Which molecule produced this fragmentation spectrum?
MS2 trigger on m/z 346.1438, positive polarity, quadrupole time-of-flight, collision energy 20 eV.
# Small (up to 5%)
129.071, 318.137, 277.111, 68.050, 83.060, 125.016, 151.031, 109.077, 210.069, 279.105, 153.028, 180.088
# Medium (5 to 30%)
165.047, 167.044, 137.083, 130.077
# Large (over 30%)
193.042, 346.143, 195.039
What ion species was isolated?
[M+H]+
So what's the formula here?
C17H20ClN5O
Structural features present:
amide, primary amine, benzene ring, pyrrolidine, aryl chloride
Give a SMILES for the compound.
NC1CN(C(=O)C2(Cc3ccccc3Cl)CC2)CC1n1ccnn1
